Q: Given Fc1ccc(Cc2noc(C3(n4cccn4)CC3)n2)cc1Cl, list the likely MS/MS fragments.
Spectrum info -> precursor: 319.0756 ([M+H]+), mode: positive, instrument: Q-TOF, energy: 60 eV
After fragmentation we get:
80.0504	7
81.0457	6
83.0302	4
107.0301	30	C7H4F+
107.0619	3
108.0377	21	C7H5F+
116.9911	13
123.0003	3
143.0066	100	C7H5ClF+
